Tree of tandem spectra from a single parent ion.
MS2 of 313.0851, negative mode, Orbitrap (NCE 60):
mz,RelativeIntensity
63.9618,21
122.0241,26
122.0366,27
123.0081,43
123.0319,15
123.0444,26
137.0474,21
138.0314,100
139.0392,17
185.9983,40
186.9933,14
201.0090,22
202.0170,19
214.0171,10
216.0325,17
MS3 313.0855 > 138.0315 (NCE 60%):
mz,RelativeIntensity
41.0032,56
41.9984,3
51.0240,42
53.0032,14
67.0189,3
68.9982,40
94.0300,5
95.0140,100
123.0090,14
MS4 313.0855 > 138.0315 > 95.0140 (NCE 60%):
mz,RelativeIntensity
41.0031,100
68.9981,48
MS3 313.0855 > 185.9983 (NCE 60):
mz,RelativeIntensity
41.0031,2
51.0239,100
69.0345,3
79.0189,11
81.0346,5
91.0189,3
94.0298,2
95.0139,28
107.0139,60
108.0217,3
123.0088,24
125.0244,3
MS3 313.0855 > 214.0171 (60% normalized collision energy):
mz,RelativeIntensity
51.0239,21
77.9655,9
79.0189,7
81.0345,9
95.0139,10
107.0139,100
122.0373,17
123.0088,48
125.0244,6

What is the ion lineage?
C13H17N2O5S- -(C6H11N2O)-> C7H6O4S-
C13H17N2O5S- -(C5H9NO)-> C8H8NO4S-
Question: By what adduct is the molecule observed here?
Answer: [M-H]-
Question: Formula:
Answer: C13H18N2O5S
Question: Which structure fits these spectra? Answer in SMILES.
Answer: O=S(=O)(NCC(=O)NC1CC1)c1ccc(OC)c(OC)c1
